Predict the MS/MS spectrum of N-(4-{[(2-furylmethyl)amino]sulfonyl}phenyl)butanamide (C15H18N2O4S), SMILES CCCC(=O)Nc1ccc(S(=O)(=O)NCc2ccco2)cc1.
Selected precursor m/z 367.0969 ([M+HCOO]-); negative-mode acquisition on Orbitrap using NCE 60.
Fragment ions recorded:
# tall (30-100%)
92.0500 [C6H6N-]; 161.0839 [C10H11NO-]; 162.0917 [C10H12NO-]; 197.0018 [C7H5N2O3S-]
# medium (5-30%)
44.9977; 63.9619 [O2S-]; 64.9697 [HO2S-]; 122.0242; 123.0319; 133.0401; 134.0241; 170.0148 [C6H6N2O2S-]; 176.0947; 177.0788; 189.1025; 321.0905 [C15H17N2O4S-]
# short (0-5%)
69.0340 [C4H5O-]; 164.0709; 226.0535 [C10H12NO3S-]; 241.0643 [C10H13N2O3S-]
